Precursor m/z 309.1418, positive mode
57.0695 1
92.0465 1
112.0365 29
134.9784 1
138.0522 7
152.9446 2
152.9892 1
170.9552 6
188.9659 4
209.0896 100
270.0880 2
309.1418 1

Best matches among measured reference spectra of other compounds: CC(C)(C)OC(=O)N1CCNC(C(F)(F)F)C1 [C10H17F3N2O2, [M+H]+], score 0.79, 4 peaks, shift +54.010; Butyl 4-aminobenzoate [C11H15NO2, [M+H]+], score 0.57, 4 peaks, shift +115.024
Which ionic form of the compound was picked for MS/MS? [M+Na]+
Formula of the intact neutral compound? C13H22N2O5
Ion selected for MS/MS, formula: C13H22N2NaO5+
Structure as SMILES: CC(NC(=O)OC(C)(C)C)C(=O)N1CCCC1C(=O)O
Compound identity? Boc-ala-pro-oh
Instrument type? Orbitrap ID-X
Collision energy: NCE 30
